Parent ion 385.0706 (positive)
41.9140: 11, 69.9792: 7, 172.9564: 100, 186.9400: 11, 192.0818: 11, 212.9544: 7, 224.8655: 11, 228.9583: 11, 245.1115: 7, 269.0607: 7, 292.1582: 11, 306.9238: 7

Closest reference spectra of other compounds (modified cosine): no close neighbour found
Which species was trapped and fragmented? [M+H]+
Candidate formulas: C17H18Cl2N2O4 (-2.7 ppm), C17H21O4PS2 (+3.7 ppm), C9H19Cl2FN4O7 (+4.8 ppm), C21H15Cl2FN2 (+9.6 ppm), C22H12F4S (+9.7 ppm); 207 CHNOPSFCl formulas within 10 ppm
Which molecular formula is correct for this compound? C17H18Cl2N2O4
Predicted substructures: carboxylic acid; amide; benzene ring; pyrrolidine; aryl chloride
Canonical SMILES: O=C(O)C1CC(NC(=O)C2CCCN2C(=O)c2cc(Cl)cc(Cl)c2)C1
Instrument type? Bruker timsTOF Pro 2
CE: 40 eV
Collision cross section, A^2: 260.3
